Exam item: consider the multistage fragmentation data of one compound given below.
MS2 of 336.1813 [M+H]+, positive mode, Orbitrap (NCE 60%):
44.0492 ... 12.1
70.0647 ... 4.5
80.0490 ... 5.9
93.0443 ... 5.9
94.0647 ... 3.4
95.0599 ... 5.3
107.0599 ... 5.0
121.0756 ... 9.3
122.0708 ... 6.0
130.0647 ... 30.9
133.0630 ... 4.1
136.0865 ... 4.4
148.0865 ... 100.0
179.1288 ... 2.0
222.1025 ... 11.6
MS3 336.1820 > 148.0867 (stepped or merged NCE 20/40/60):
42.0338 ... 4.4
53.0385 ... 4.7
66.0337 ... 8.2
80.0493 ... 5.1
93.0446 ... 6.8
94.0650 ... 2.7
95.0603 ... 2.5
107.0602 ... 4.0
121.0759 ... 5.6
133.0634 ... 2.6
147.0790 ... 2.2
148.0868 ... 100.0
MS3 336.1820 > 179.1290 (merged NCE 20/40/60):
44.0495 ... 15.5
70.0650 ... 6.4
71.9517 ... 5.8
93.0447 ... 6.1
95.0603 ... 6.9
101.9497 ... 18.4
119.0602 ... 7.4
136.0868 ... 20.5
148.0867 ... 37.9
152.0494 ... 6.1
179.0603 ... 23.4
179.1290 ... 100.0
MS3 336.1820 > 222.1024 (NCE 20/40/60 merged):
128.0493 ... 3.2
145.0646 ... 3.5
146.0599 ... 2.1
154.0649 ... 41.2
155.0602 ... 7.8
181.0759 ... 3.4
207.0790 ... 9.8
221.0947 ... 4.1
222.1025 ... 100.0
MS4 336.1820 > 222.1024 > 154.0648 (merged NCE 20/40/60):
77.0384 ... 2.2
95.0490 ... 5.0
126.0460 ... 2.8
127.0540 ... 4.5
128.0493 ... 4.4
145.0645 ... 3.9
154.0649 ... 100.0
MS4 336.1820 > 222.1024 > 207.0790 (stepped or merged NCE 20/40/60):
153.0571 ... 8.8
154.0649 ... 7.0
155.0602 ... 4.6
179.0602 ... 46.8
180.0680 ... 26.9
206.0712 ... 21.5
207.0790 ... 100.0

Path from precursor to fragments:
C19H22N5O+ -(C11H12N2O)-> C8H10N3+
C19H22N5O+ -(C10H7NO)-> C9H15N4+
C19H22N5O+ -(C5H10N2O)-> C14H12N3+ -(CH3)-> C13H9N3+
formula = C19H21N5O
smiles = Cc1ccc(N2CC(N(C)C(=O)Cc3c[nH]c4ccccc34)C2)nn1
name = 2-(1H-indol-3-yl)-N-methyl-N-[1-(6-methylpyridazin-3-yl)azetidin-3-yl]acetamide
